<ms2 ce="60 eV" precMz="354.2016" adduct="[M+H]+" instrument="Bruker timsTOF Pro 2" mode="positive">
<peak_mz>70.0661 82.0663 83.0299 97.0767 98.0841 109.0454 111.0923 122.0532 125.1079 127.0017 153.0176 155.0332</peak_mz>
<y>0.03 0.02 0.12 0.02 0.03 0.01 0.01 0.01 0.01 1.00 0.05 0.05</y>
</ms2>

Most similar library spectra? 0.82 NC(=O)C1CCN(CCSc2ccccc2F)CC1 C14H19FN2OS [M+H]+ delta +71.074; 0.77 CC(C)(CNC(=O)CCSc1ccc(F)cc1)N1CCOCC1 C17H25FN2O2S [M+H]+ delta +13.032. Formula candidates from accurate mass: C18H28FN3OS (+1.7 ppm), C23H25F2N (-3.3 ppm), C15H26F3N3O3 (+4.8 ppm), C19H29FNO2P (+6.6 ppm); 36 CHNOPSFCl formulas within 10 ppm. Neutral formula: C18H28FN3OS. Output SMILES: CC(C)(C)NC(=O)CN1CCN(CCSc2ccc(F)cc2)CC1.
